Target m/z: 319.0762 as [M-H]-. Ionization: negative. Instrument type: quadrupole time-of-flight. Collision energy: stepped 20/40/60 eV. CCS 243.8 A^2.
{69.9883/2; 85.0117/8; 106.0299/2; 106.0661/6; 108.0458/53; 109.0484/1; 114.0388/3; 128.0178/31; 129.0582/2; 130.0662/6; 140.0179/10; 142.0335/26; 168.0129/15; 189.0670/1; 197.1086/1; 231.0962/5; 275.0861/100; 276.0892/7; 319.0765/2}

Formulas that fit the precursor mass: C15H16N2O4S (+1.2 ppm), C8H22ClN4O3PS (-1.2 ppm), C15H16F4OS (-7.3 ppm), C12H18Cl2N4O2 (+8.7 ppm); 77 CHNOPSFCl formulas within 10 ppm
Suggest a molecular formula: C15H16N2O4S
Assigned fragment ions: 275.0861 C14H15N2O2S-; 168.0129 C7H6NO2S-; 142.0335 C6H8NOS-; 140.0179 C6H6NOS-; 128.0178 C5H6NOS-
SMILES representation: Cc1sc(=O)n(CC(=O)Nc2ccccc2CC(=O)O)c1C
Known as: 2-{2-[2-(4,5-dimethyl-2-oxo-2,3-dihydro-1,3-thiazol-3-yl)acetamido]phenyl}acetic acid
